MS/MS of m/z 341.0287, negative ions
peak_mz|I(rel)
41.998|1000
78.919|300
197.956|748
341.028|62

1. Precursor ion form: [M-H]-
2. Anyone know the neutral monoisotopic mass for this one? 342.0368
3. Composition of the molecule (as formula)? C17H15BrN2O
4. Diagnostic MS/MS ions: 78.919 = bromide, 41.998 = cyanate
5. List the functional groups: amide, benzene ring, indole, aryl bromide
6. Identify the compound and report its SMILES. Cc1cc2cc(CNC(=O)c3ccc(Br)cc3)ccc2[nH]1
7. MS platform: Orbitrap ID-X, MSn scans merged into one pseudo-MS2
8. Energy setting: merged NCE 20/30/40/60
